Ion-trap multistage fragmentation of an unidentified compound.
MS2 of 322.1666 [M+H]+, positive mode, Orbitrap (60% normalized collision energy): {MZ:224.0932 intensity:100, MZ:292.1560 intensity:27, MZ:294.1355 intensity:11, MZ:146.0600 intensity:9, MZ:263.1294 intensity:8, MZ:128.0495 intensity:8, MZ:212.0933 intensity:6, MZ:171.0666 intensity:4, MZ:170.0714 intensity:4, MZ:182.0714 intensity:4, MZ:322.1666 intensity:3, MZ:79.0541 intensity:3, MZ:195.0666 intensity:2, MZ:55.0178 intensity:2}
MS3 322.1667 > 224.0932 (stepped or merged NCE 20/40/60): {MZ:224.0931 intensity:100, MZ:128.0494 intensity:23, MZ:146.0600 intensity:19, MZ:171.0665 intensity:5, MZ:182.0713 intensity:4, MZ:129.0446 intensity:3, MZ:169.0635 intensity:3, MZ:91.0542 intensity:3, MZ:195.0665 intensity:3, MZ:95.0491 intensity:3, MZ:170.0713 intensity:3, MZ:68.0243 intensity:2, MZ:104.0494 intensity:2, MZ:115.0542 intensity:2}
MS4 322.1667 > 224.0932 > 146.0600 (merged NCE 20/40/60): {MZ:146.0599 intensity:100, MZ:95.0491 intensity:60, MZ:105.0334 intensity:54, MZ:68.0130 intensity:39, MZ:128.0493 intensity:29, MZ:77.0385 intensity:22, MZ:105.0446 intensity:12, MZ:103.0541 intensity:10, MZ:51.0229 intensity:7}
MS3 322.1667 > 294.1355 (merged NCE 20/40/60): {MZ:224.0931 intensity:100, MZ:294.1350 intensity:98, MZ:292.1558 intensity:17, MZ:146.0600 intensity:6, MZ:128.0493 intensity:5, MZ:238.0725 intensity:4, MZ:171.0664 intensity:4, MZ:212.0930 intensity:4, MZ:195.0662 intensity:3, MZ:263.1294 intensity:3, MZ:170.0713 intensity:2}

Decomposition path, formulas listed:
C18H20N5O+ -(C6H10O)-> C12H10N5+
C18H20N5O+ -(C2H4)-> C16H16N5O+
{"formula": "C18H19N5O", "smiles": "c1ccc(-c2cc(N3CCC4(CCO4)CC3)n3ncnc3n2)cc1"}
